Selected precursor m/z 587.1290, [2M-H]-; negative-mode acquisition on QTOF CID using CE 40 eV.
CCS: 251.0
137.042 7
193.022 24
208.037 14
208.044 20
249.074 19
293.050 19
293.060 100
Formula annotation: C13H14N2O4S
Fragment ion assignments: 293.060 C13H13N2O4S-
Canonical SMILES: Cc1nc(C)c(C(=O)NCc2cc(C(=O)O)c(C)o2)s1
